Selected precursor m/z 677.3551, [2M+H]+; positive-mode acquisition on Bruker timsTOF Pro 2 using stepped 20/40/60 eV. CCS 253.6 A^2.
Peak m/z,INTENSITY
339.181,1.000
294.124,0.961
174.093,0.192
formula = C19H22N4O2
smiles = CCNC(=O)c1ccc(NCc2cccc(N3CCCC3=O)c2)nc1
